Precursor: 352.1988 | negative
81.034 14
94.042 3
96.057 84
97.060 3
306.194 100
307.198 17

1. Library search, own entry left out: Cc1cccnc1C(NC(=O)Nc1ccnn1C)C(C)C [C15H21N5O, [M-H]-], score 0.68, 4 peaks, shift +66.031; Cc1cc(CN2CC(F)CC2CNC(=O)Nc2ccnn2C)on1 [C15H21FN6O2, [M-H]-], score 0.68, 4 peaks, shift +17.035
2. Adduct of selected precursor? [M+HCOO]-
3. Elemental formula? C15H25N5O2
4. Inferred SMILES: CC(C)CC(=O)N1CCC(NC(=O)Nc2ccnn2C)CC1
5. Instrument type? Bruker timsTOF Pro 2
6. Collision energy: stepped 20/40/60 eV
7. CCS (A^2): 192.1
